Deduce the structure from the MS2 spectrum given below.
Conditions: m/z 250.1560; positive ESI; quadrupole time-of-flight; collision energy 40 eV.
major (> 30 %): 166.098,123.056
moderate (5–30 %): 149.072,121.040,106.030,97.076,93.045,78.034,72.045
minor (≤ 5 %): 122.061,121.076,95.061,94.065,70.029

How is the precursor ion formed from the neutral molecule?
[M+H]+
Give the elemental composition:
C13H19N3O2
Any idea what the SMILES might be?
CC(C)CC(=O)Nc1ccc(C(=O)N(C)C)cn1
Any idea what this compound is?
N,N-dimethyl-6-(3-methylbutanamido)pyridine-3-carboxamide
